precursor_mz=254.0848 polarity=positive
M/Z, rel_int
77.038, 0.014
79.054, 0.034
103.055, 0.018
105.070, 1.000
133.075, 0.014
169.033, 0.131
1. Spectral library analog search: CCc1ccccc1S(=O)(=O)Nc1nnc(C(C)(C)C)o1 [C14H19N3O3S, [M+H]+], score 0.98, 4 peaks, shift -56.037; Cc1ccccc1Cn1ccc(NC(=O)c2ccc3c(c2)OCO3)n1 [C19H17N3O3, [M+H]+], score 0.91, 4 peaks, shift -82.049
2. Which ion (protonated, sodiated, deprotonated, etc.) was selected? [M+H-H2O]+
3. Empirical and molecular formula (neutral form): C12H17NO4S
4. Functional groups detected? carboxylic acid; sulfonamide; benzene ring
5. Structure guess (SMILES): Cc1ccc(C)c(S(=O)(=O)NCCCC(=O)O)c1
6. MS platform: Bruker timsTOF Pro 2
7. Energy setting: 20 eV
8. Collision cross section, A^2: 154.4
